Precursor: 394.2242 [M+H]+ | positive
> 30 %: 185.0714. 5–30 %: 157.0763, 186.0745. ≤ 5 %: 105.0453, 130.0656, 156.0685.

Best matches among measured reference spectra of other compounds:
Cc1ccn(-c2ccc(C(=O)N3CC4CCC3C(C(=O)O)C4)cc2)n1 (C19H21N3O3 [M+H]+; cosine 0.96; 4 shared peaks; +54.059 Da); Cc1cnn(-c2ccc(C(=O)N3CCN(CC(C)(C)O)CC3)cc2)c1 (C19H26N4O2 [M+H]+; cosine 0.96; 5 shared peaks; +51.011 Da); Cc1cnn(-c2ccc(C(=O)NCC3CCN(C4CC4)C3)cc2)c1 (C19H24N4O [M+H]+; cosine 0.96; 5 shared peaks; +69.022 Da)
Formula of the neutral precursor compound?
C22H27N5O2
Structure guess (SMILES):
c1(C2CCCCCN2C(=O)c2nc(C3CC3)n3ccccc23)noc(C(C)C)n1
MS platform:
Bruker timsTOF Pro 2
Which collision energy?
40 eV
Collision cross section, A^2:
197.5
